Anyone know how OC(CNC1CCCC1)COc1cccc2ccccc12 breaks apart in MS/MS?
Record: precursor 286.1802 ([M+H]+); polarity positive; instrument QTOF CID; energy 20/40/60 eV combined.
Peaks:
high, above 30% of base peak: 286.181 [C18H24NO2+]
mid, 5-30%: 74.060 [C3H8NO+],84.081 [C5H10N+],98.096 [C6H12N+],127.055 [C10H7+],128.062 [C10H8+],129.070 [C10H9+],142.123 [C8H16NO+],153.070 [C12H9+],155.086 [C12H11+],157.065 [C11H9O+],165.070 [C13H9+],183.081 [C13H11O+],218.118 [C13H16NO2+]
low, below 5%: 69.070 [C5H9+],115.054 [C9H7+],124.113 [C8H14N+],141.071 [C11H9+],145.065 [C10H9O+],168.058 [C12H8O+]
Ion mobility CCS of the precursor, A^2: 168.4
